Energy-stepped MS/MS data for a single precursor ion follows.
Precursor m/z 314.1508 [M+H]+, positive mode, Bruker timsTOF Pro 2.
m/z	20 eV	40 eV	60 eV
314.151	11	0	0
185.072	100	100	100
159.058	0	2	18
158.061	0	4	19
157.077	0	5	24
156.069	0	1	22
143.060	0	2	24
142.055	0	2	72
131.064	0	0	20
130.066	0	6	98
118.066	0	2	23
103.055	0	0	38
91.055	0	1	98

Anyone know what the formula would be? C17H19N3O3
Report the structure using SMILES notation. Cc1ccccc1-n1cc(C(=O)NC(C)(C(=O)O)C2CC2)cn1
